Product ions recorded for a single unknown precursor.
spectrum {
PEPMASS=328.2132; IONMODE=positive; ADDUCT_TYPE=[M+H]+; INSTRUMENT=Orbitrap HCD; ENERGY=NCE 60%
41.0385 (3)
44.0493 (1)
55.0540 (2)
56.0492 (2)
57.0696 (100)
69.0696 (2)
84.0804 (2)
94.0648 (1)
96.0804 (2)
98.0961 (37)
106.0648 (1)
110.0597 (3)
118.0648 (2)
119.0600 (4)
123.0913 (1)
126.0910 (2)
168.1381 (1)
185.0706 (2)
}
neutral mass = 327.2059
precursor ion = C18H26N5O+
fragments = 119.0600 C7H7N2+; 110.0597 C6H8NO+; 98.0961 C6H12N+; 57.0696 C4H9+; 41.0385 C3H5+
diagnostic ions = 84.0804 = tetrahydropyridinium (piperidine type), 57.0696 = butyl cation
formula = C18H25N5O
rdbe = 9
groups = amide, pyridine, piperidine
smiles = CC(C)(C)C(=O)N1CCC(Cn2cc(-c3ccccn3)nn2)CC1
